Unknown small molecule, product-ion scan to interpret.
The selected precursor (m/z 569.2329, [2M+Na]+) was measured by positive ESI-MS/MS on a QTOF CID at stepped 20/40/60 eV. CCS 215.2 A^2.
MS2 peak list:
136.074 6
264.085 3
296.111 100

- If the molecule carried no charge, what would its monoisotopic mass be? 273.1212
- Which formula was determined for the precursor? C24H38N2NaO12+
- Fragmentation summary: 296.111 C12H19NNaO6+, 136.074 C6H11NNaO+
- Composition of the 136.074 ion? C6H11NNaO+
- Which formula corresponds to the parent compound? C12H19NO6
- Equivalents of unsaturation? 4
- Functional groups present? carboxylic acid, amide, methoxy, pyrrolidine
- SMILES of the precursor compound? COCC1(C(=O)O)CCCN1C(=O)C1COCCO1
- Substance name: 1-(1,4-dioxane-2-carbonyl)-2-(methoxymethyl)pyrrolidine-2-carboxylic acid
